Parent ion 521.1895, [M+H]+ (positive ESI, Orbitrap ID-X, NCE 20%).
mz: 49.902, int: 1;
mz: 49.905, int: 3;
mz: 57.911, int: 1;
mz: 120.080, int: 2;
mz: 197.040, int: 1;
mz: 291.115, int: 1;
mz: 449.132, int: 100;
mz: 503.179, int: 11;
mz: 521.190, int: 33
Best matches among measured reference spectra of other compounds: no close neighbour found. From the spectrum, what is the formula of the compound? C26H27F3N2O6. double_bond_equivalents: 13. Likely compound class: Organoheterocyclic compounds > Indoles and derivatives > N-alkylindoles. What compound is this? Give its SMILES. CC(C)(CO)c1cc2cc(NC(=O)C3(c4ccc5c(c4)OC(F)(F)O5)CC3)c(F)cc2n1CC(O)CO. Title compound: Tezacaftor.
